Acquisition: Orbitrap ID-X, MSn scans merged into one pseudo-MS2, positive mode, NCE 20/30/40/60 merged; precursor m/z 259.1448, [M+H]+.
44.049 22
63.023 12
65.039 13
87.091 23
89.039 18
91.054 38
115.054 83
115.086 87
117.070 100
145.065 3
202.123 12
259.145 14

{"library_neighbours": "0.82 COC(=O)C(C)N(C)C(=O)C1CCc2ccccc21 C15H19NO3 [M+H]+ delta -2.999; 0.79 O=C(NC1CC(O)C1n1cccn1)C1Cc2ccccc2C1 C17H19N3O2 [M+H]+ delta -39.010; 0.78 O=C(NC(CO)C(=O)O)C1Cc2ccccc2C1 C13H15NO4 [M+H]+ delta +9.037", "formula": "C15H18N2O2", "fragments": "117.070 C9H9+; 115.086 C5H11N2O+; 115.054 C9H7+; 91.054 C7H7+; 87.091 C4H11N2+", "diagnostic_ions": "91.054 = benzyl/tropylium", "smiles": "O=C1CN(C(=O)C2Cc3ccccc3C2)CCCN1"}
